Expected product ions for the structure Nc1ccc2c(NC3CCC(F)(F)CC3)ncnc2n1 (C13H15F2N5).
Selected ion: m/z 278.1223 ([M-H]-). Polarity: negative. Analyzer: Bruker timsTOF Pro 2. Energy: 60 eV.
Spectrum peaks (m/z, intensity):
strong (>30%): 91.030 116.025 133.051 159.067 160.064 184.062
medium (5-30%): 171.055 186.078
CCS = 163.6
